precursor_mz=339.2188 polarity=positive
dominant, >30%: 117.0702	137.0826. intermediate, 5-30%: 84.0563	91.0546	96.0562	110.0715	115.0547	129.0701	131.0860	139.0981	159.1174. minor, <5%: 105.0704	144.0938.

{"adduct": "[M+H]+", "candidate_formulas": "C17H35FOS2 (+0.6 ppm), C20H26N4O (+2.5 ppm), C13H31N4O4P (+9.6 ppm); 24 CHNOPSFCl formulas within 10 ppm", "formula": "C20H26N4O", "fragments": "139.0981 C6H11N4+, 137.0826 C6H9N4+, 131.0860 C10H11+, 117.0702 C9H9+, 115.0547 C9H7+, 110.0715 C5H8N3+, 96.0562 C4H6N3+, 91.0546 C7H7+", "smiles": "Cc1nnc2n1CCN(C(=O)CC1CCC(C)(C)c3ccccc31)C2", "instrument": "Bruker timsTOF Pro 2", "collision_energy": "60 eV"}
